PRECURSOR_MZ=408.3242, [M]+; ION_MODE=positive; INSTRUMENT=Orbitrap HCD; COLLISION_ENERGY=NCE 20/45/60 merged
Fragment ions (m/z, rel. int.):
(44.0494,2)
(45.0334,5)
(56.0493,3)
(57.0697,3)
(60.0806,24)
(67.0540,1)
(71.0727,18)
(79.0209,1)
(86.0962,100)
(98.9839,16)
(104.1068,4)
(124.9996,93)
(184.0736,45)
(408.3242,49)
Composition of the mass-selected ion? C21H47NO4P+
Any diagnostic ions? 184.0736 = phosphocholine head group, 104.1068 = choline, 60.0806 = protonated trimethylamine, 57.0697 = butyl cation
Empirical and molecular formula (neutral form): C21H47NO4P+
Where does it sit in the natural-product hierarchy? Fatty acids; Glycerophospholipids; Glycerophosphocholines
functional_groups: quaternary ammonium, phosphate, long alkyl chain
Structure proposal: CCCCCCCCCCCCCCCCOP(=O)(O)OCC[N+](C)(C)C
Best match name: Miltefosine
Name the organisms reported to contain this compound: Xenorhabdus nematophila, Carica papaya
